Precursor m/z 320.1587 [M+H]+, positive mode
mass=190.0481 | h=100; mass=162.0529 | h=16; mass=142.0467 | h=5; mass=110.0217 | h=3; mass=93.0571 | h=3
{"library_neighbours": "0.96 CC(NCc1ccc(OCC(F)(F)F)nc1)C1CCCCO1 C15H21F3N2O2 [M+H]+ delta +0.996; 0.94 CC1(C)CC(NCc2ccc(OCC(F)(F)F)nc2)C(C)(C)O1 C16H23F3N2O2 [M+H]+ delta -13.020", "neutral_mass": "319.1508", "formula": "C14H20F3N3O2", "rdbe": "5", "groups": "amide, tertiary amine, pyridine, trifluoromethyl", "smiles": "CC(C)NC(=O)CN(C)Cc1ccc(OCC(F)(F)F)nc1", "instrument": "Bruker timsTOF Pro 2", "collision_energy": "40 eV", "ccs": "175.4"}
